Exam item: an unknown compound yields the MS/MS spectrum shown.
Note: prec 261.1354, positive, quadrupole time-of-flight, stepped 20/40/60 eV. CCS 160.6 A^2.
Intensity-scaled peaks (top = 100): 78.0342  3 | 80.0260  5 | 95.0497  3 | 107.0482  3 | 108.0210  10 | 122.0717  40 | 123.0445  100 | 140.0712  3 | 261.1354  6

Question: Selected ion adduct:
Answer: [M+H]+
Question: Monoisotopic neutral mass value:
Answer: 260.1273
Question: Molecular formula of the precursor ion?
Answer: C13H17N4O2+
Question: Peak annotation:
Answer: 140.0712 C7H10NO2+, 123.0445 C7H7O2+, 122.0717 C6H8N3+, 108.0210 C4H2N3O+, 80.0260 C3H2N3+
Question: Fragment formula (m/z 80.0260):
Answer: C3H2N3+
Question: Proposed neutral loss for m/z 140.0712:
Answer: C6H7N3
Question: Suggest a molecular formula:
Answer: C13H16N4O2
Question: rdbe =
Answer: 8
Question: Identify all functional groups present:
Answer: amide, furan
Question: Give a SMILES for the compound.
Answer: CCc1occc1C(=O)NC1(c2nnc[nH]2)CCC1
